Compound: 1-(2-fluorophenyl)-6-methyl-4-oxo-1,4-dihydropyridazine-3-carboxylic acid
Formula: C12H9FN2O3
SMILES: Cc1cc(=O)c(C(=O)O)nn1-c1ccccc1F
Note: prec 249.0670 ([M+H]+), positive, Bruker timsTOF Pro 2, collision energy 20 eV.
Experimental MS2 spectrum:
203.062	100
205.077	21
231.057	91
249.068	28
CCS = 147.5
